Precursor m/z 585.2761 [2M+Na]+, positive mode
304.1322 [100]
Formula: C15H20FNO3
Fragments: 304.1322 C15H20FNNaO3+
Instrument: Bruker timsTOF Pro 2
Collision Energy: 40 eV
Ccs: 232.0
